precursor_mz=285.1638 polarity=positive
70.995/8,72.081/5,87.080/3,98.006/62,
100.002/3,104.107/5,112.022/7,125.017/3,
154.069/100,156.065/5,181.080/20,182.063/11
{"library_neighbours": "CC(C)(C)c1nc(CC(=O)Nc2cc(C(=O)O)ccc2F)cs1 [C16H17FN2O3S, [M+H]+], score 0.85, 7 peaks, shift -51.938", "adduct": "[M+H]+", "formula": "C14H24N2O2S", "smiles": "CCC(COC)NC(=O)Cc1csc(C(C)(C)C)n1", "name": "2-(2-tert-butyl-1,3-thiazol-4-yl)-N-(1-methoxybutan-2-yl)acetamide", "instrument": "Bruker timsTOF Pro 2", "collision_energy": "40 eV", "ccs": "172.6"}
